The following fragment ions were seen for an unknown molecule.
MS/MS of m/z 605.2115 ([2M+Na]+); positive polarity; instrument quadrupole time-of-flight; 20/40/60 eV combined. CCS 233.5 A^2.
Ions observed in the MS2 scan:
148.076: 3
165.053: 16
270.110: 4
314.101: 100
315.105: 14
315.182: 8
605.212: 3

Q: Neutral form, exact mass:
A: 291.1107
Q: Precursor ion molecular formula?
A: C30H34N2NaO10+
Q: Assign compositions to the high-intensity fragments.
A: 314.101 C15H17NNaO5+, 270.110 C14H17NNaO3+, 148.076 C9H10NO+
Q: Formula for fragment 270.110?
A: C14H17NNaO3+
Q: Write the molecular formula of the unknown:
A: C15H17NO5
Q: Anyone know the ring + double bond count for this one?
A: 8
Q: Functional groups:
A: carboxylic acid, amide, furan
Q: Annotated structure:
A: O=C(O)C1c2ccoc2CCN1C(=O)C1CC2CCC1O2
Q: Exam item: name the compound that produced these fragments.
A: rac-5-[(1R,2S,4S)-7-oxabicyclo[2.2.1]heptane-2-carbonyl]-4H,5H,6H,7H-furo[3,2-c]pyridine-4-carboxylic acid
